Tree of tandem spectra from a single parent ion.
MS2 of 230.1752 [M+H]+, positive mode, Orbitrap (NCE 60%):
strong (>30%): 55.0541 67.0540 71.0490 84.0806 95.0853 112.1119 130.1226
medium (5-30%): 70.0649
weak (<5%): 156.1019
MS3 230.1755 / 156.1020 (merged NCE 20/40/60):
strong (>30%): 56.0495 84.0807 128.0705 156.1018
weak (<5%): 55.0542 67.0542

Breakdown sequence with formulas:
C12H24NO3+, minus C4H10O gives C8H14NO2+
Question: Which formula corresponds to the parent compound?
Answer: C12H23NO3
Question: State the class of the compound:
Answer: Organoheterocyclic compounds > Piperidines > Piperidinecarboxylic acids and derivatives
Question: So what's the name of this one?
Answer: Icaridin
Question: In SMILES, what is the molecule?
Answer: CCC(C)OC(=O)N1CCCCC1CCO
